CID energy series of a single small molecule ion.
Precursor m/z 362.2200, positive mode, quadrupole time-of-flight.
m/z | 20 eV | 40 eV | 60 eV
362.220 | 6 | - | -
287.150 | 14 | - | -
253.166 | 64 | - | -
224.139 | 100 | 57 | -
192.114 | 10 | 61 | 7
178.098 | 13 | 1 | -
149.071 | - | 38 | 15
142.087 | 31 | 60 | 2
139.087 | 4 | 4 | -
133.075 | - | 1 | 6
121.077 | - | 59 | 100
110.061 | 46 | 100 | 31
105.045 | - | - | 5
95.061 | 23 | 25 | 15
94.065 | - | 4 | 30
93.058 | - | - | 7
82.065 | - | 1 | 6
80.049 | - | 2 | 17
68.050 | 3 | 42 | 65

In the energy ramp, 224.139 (C11H18N3O2+) starts as the base peak and 121.077 (C7H9N2+) ends as it.
adduct: [M+H]+
fragments: 287.150 C15H19N4O2+, 253.166 C12H21N4O2+, 224.139 C11H18N3O2+, 192.114 C10H14N3O+, 178.098 C9H12N3O+, 149.071 C8H9N2O+, 142.087 C7H12NO2+, 121.077 C7H9N2+
formula: C18H27N5O3
smiles: COCCN1C(=O)CC(CNCc2c(C)noc2C)C1c1cnn(C)c1
